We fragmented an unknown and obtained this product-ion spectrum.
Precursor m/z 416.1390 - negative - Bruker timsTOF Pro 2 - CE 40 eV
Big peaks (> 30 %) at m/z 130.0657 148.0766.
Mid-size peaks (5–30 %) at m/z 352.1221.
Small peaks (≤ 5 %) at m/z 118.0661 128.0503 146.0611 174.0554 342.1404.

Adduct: [M+HCOO]-
Neutral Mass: 371.1401
Precursor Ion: C21H23ClN3O4-
Fragments: 352.1221 C20H19ClN3O-, 174.0554 C10H8NO2-, 148.0766 C9H10NO-, 130.0657 C9H8N-
Formula: C20H22ClN3O2
Rdbe: 11
Groups: alcohol; aniline nitrogen; urea; benzene ring; pyrrolidine; aryl chloride
Smiles: O=C(NC1CCN(c2cccc(Cl)c2)C1)NC1c2ccccc2CC1O
